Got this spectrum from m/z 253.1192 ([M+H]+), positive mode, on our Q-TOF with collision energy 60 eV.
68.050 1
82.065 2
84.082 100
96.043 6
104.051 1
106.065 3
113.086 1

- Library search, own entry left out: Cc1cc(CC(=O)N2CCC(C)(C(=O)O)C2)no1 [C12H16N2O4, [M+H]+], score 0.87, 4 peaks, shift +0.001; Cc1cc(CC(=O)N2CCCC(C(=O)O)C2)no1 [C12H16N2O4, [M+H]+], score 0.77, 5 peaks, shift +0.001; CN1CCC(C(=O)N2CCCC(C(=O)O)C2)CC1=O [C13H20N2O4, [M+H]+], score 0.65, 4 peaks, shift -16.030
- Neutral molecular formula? C12H16N2O4
- Candidate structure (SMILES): Cc1cc(CC(=O)N2CCCCC2C(=O)O)no1
